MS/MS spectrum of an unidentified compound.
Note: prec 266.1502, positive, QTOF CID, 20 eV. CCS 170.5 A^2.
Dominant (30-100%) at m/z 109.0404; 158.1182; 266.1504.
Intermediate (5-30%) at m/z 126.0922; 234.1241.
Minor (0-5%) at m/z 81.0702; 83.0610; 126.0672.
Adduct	[M+H]+
Neutral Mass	265.1426
Precursor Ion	C13H20N3O3+
Fragments	234.1241 C12H16N3O2+; 158.1182 C8H16NO2+; 126.0922 C7H12NO+; 109.0404 C5H5N2O+; 81.0702 C6H9+
Neutral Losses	CH4O (methanol) to 234.1241
Formula	C13H19N3O3
Rdbe	6
Groups	ester, amide, methoxy, pyrazole
Smiles	COC(=O)C1CCCCC1NC(=O)c1cn[nH]c1C
